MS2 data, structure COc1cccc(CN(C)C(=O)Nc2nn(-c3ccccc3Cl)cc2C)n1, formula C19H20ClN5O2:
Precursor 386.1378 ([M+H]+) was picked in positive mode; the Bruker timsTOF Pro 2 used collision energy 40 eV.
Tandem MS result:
# 30-100%
234.043
# 5-30%
122.061,153.103
# 0-5%
131.074,155.061,191.038
CCS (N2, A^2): 190.2
